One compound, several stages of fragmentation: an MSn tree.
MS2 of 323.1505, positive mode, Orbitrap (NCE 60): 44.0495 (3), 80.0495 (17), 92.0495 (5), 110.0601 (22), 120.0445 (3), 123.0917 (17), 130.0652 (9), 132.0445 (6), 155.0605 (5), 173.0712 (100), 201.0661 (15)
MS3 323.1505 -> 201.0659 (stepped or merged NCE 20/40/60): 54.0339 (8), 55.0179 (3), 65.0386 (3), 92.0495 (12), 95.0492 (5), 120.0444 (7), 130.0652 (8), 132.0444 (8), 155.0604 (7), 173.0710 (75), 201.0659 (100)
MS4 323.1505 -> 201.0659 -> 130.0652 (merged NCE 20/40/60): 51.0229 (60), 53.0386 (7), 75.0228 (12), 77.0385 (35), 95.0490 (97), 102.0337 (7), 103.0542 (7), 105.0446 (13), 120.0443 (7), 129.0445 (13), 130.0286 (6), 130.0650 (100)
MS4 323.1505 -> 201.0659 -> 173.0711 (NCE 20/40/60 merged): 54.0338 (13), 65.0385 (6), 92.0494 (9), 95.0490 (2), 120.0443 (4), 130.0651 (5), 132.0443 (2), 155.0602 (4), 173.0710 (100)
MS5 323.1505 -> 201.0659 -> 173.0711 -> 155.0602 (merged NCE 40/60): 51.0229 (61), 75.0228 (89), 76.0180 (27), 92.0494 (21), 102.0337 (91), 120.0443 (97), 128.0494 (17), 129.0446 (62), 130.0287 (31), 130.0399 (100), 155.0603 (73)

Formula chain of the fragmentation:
C18H19N4O2+ -(C7H10N2)-> C11H9N2O2+ -(CO)-> C10H9N2O+ -(H2O)-> C10H7N2+
1. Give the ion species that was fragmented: [M+H]+
2. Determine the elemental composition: C18H18N4O2
3. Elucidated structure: O=c1[nH]c(CCC(=O)N(C)Cc2ccccn2)nc2ccccc12
